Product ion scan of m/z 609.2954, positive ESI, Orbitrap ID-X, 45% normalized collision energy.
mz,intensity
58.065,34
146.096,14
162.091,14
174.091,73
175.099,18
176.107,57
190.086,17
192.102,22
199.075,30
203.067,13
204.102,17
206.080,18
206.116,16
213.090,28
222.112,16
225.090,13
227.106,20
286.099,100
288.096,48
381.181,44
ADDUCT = [M+H]+
FORMULA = C37H40N2O6
FRAGMENTS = 58.065 C3H8N+
CLASS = Lignans, neolignans and related compounds
GROUPS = phenol, methoxy, tertiary amine, benzene ring
NAME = Berbamine
SMILES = COc1cc2c3cc1Oc1c(OC)c(OC)cc4c1C(Cc1ccc(O)c(c1)Oc1ccc(cc1)CC3N(C)CC2)N(C)CC4
